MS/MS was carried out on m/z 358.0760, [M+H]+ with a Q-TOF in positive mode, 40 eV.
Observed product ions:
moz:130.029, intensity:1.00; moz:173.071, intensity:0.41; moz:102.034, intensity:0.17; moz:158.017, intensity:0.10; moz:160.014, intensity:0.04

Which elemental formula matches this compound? C18H13ClFN3O2. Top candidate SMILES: c1cc(C#N)cc(C(=O)N2CCNC(=O)C2c2c(F)cccc2Cl)c1.
